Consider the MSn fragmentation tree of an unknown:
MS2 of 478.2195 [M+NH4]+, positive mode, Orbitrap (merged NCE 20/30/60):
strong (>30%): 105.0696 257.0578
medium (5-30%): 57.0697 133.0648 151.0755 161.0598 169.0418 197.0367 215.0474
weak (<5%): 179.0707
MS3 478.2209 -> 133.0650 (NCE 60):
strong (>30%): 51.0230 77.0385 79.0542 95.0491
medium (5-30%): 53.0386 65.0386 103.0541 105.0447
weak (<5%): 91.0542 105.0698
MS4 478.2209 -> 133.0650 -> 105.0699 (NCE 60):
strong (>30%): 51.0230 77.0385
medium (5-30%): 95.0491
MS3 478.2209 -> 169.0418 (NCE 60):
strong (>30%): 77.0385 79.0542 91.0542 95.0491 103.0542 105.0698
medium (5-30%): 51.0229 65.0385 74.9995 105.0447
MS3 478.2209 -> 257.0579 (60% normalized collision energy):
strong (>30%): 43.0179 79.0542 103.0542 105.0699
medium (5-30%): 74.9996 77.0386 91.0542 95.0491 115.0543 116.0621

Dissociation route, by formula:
C22H37ClNO8+ -(C13H28ClNO7)-> C9H9O+ -(CO)-> C8H9+
C22H37ClNO8+ -(C13H27NO7)-> C9H10ClO+
C22H37ClNO8+ -(C10H23NO4)-> C12H14ClO4+
Question: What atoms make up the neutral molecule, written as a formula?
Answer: C22H33ClO8
Question: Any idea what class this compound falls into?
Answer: Lipids and lipid-like molecules > Prenol lipids > Monoterpenoids
Question: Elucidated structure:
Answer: CC(=O)OC1CC2C(COC(=O)CC(C)C)=COC(OC(=O)CC(C)C)C2C1(O)CCl
Question: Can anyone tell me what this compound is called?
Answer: Chlorovaltrate K
